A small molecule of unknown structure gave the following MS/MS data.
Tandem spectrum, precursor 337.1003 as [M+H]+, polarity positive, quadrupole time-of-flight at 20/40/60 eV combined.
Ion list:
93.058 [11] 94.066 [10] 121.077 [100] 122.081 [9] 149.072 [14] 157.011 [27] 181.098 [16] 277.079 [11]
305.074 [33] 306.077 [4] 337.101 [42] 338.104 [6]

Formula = C16H14F2N2O4
Groups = amide, phenol, methoxy, carbamate, benzene ring, aryl fluoride
Smiles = COC(=O)N(C)c1ccc(NC(=O)c2c(O)cc(F)cc2F)cc1
Name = methyl N-[4-(2,4-difluoro-6-hydroxybenzamido)phenyl]-N-methylcarbamate
